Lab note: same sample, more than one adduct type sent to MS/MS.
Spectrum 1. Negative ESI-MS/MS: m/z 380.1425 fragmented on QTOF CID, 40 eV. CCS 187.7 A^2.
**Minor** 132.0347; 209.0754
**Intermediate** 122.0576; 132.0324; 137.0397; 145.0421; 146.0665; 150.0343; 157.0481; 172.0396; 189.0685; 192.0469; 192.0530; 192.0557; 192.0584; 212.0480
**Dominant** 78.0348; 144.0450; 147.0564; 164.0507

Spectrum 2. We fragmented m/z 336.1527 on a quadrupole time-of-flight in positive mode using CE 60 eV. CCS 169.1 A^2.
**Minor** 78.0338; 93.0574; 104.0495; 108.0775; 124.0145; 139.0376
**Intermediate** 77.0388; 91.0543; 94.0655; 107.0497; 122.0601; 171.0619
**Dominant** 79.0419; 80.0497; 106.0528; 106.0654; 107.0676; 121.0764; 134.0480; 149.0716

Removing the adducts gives 335.1443 from 380.1425 as [M+HCOO]-; 335.1454 from 336.1527 as [M+H]+.
FORMULA	C17H19F2N3O2
FRAGMENTS	from the [M+H]+ precursor, 134.0480 C7H6N2O+; 121.0764 C7H9N2+; 106.0528 C6H6N2+; 80.0497 C5H6N+; 79.0419 C5H5N+
SMILES	CC(NC(=O)NCc1cccc(OCC(F)F)c1)c1ccncc1
